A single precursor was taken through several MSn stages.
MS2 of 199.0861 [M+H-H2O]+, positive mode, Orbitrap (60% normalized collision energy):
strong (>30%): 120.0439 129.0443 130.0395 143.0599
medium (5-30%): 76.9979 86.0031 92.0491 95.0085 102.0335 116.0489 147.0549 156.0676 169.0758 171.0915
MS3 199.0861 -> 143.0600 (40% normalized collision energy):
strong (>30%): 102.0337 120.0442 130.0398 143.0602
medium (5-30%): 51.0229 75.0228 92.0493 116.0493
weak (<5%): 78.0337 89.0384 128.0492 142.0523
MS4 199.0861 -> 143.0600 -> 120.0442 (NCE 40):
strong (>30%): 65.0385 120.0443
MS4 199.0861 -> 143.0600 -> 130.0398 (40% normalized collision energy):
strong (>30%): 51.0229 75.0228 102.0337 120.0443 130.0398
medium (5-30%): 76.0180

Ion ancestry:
C12H11N2O+ -(C3H4O)-> C9H7N2+
formula	C12H12N2O2
smiles	CC(Cc1cnc2ccccc2n1)C(=O)O
